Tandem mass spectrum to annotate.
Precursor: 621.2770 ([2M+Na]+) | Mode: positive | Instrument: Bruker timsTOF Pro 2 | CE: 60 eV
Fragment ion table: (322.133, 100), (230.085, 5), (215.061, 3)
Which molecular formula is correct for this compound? C17H18FN3O. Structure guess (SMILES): CN(Cc1ccccn1)C1CCN(c2ccccc2F)C1=O.
